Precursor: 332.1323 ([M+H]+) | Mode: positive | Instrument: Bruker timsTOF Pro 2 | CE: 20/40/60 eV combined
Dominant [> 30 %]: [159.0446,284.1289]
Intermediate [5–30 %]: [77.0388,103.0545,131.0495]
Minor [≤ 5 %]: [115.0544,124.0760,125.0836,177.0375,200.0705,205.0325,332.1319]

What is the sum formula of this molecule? C18H21NO3S
Write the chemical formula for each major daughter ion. 284.1289 C17H18NO3+; 205.0325 C11H9O2S+; 159.0446 C10H7O2+; 131.0495 C9H7O+; 125.0836 C7H11NO+; 115.0544 C9H7+; 103.0545 C8H7+; 77.0388 C6H5+
What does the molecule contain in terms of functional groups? amide; thioether; benzene ring; morpholine; furan
Structure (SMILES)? C1CCC2OCCN(C(=O)c3oc4ccccc4c3CSC)C12
